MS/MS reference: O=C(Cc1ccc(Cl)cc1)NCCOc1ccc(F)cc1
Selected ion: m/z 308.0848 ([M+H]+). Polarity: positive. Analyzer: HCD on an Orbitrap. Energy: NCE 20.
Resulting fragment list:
mass/charge         int         Ion
===================================
   196.0523        1.00 C10H11ClNO+
   156.0818        0.71   C8H11FNO+
   125.0152        0.14     C7H6Cl+
    44.0495        0.11      C2H6N+
   308.0847        0.09 C16H16ClFNO2+
   238.0808        0.05
   238.9916        0.02
